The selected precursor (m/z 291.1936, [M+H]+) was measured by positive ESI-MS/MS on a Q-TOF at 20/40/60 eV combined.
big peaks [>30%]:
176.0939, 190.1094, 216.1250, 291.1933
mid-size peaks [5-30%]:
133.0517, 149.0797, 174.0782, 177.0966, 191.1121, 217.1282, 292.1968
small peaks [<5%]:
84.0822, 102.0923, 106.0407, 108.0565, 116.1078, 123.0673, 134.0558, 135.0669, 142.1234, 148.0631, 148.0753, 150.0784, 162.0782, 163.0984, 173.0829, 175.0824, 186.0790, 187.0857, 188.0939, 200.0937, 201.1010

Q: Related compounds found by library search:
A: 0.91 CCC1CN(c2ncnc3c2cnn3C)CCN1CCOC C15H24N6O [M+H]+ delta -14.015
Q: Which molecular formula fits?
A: C14H22N6O
Q: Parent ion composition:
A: C14H23N6O+
Q: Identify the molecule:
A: 1-(2-methoxyethyl)-2-methyl-4-{1-methyl-1H-pyrazolo[3,4-d]pyrimidin-4-yl}piperazine
Q: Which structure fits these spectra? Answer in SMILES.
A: n1(C)ncc2c(N3CCN(CCOC)C(C)C3)ncnc21
